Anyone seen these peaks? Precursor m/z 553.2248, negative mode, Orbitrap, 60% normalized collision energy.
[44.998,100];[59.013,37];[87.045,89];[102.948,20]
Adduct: [M+HCOO]-
Formula: C27H34F2O7
Fragments: 87.045 C4H7O2-; 59.013 C2H3O2-; 44.998 CHO2-
Smiles: C12CC(F)C3=CC(=O)C=CC3(C)C1(F)C(O)CC1(C)C2CCC1(OC(=O)CCC)C(=O)COC(C)=O
Name: difluprednate
